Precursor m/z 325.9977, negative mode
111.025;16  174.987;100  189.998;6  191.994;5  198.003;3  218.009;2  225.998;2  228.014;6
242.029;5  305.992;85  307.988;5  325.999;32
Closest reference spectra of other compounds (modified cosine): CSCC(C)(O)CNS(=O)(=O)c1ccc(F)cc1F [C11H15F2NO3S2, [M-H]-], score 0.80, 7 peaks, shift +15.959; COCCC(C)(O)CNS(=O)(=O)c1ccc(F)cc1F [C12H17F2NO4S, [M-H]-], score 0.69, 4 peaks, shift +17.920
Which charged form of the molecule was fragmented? [M-H]-
Candidate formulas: C10H11F2NO5S2 (+0.9 ppm), C13H3ClFN7O (-6.7 ppm), C14H3F2N5OS (+7.2 ppm), C9H12F2N3O2PS2 (-8.2 ppm), C12H5F3N3O3P (+8.9 ppm); 86 CHNOPSFCl formulas within 10 ppm
Neutral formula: C10H11F2NO5S2
What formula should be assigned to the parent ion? C10H10F2NO5S2-
Major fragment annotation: 307.988 C10H8F2NO4S2-; 305.992 C10H9FNO5S2-; 242.029 C10H9FNO3S-; 228.014 C9H7FNO3S-; 191.994 C6H4F2NO2S-
Elucidated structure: O=S1(=O)CC(O)C(NS(=O)(=O)c2c(F)cccc2F)C1
Compound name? rac-2,6-difluoro-N-[(3R,4R)-4-hydroxy-1,1-dioxo-1lambda6-thiolan-3-yl]benzene-1-sulfonamide
MS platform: Bruker timsTOF Pro 2
Energy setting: 20 eV
Collision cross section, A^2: 161.0
